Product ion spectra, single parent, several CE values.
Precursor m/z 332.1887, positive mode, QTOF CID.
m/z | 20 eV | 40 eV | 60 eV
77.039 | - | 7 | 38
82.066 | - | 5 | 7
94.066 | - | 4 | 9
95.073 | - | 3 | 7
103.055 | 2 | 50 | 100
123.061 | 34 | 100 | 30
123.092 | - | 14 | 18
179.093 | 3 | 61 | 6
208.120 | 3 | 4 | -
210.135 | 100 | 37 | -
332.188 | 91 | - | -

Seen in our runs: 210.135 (C9H16N5O+) tops the low-energy scan, 103.055 (C8H7+) tops the high-energy scan.
- Precursor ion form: [M+H]+
- Formula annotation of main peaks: 210.135 C9H16N5O+, 179.093 C8H11N4O+, 123.061 C8H8F+, 103.055 C8H7+, 77.039 C6H5+
- What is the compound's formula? C17H22FN5O
- Inferred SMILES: CNC(=O)c1nc(C2CCN(C(C)c3ccccc3F)CC2)n[nH]1
